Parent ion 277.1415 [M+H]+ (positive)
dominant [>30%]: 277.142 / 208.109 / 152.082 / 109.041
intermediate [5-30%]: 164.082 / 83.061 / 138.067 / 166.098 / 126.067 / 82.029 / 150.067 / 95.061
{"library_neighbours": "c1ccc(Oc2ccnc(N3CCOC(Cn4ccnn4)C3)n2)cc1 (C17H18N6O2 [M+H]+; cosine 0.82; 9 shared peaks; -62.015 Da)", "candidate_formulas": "C9H17FN6O3 (-1.4 ppm), C11H20F4O3 (-2.3 ppm), C12H16N6O2 (+2.7 ppm), C7H17ClN10 (+5.8 ppm), C9H20N6O2S (-9.5 ppm); 18 CHNOPSFCl formulas within 10 ppm", "formula": "C12H16N6O2", "smiles": "COc1ccnc(N2CCOC(Cn3cncn3)C2)n1", "instrument": "Bruker timsTOF Pro 2", "collision_energy": "20/40/60 eV combined", "ccs": "158.1"}
